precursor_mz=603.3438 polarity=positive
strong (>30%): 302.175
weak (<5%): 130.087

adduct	[2M+H]+
neutral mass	301.1678
formula	C18H23NO3
precursor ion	C36H47N2O6+
fragments	302.175 C18H24NO3+
rdbe	8
smiles	O=C(O)C1CCN(C(=O)CC2CCc3ccccc3C2)CC1
instrument	Bruker timsTOF Pro 2
collision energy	20 eV
ccs	244.4
